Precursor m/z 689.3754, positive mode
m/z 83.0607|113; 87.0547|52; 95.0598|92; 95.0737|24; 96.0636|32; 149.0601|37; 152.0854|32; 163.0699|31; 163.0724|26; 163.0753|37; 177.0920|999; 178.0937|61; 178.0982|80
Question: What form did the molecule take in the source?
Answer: [2M+H]+
Question: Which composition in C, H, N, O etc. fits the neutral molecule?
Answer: C18H24N4O3
Question: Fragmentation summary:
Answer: 177.0920 C11H13O2+; 163.0753 C10H11O2+; 95.0598 C5H7N2+; 87.0547 C3H7N2O+; 83.0607 C4H7N2+
Question: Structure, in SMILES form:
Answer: CC(NC(=O)N(C)Cc1cnn(C)c1)c1ccc2c(c1)OCCCO2
Question: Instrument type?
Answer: Bruker timsTOF Pro 2
Question: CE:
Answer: 60 eV
Question: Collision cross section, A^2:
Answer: 251.9
